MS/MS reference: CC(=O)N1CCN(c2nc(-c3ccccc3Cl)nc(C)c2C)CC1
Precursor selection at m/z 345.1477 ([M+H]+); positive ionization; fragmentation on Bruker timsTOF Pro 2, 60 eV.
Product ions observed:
112.076 / 100
138.011 / 89
260.095 / 72
70.065 / 52
234.080 / 45
82.065 / 41
233.080 / 35
217.054 / 30
246.079 / 30
244.064 / 25
232.075 / 23
97.076 / 23
123.092 / 23
CCS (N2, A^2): 183.6
